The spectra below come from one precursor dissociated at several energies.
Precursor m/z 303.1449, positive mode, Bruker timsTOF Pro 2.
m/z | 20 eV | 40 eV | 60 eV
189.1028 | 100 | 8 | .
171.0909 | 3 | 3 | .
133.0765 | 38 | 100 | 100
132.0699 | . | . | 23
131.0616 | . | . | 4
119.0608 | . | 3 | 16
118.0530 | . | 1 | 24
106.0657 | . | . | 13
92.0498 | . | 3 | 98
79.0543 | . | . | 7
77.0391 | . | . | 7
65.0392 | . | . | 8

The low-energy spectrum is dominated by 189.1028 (C11H13N2O+), the high-energy spectrum by 133.0765 (C8H9N2+).
1. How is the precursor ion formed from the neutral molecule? [M+H]+
2. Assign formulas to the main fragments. 189.1028 C11H13N2O+, 133.0765 C8H9N2+, 132.0699 C8H8N2+, 119.0608 C7H7N2+, 118.0530 C7H6N2+, 106.0657 C7H8N+, 92.0498 C6H6N+
3. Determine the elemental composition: C15H18N4O3
4. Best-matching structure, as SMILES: COCc1noc(CN2CC(C)C(=O)Nc3ccccc32)n1
5. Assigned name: 5-{[3-(methoxymethyl)-1,2,4-oxadiazol-5-yl]methyl}-3-methyl-2,3,4,5-tetrahydro-1H-1,5-benzodiazepin-2-one
